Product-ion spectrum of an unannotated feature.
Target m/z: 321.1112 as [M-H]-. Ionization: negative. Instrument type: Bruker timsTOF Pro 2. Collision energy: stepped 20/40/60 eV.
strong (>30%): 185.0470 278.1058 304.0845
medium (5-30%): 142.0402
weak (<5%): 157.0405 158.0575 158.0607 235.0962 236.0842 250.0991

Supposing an [M-H]- ion, M works out to 321.1112 + 1.0073 = 322.1185 Da.
Mass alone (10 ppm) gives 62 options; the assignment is C16H14N6O2, error +2.0 ppm, RDBE 13.
Interpreting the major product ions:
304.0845 C16H10N5O2-, loss of ammonia (H3N)
278.1058 C15H12N5O-, loss of isocyanic acid (CHNO)
236.0842 C14H10N3O-, loss of C2H3N3O
185.0470 C9H5N4O-, loss of C7H8N2O
142.0402 C8H4N3-, loss of C8H9N3O2
Fragment-to-structure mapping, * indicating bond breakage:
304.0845 *C(=O)Nc1cccc(C(=O)Nc2cccc(-c3nnc[nH]3)c2)c1
278.1058 *Nc1cccc(C(=O)Nc2cccc(-c3nnc[nH]3)c2)c1
185.0470 *C(=O)Nc1cccc(-c2nnc[nH]2)c1
142.0402 *c1cccc(-c2nnc[nH]2)c1
Hence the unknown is NC(=O)Nc1cccc(C(=O)Nc2cccc(-c3nnc[nH]3)c2)c1, corresponding to C16H14N6O2.
